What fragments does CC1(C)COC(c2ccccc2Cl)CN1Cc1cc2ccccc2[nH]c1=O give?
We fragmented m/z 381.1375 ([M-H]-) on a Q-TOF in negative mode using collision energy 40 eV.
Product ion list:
| m/z | rel. int. |
|---|---|
| 144.046 | 3 |
| 157.053 | 100 |
| 185.072 | 48 |
| 213.103 | 9 |
| 381.138 | 27 |
CCS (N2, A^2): 193.2
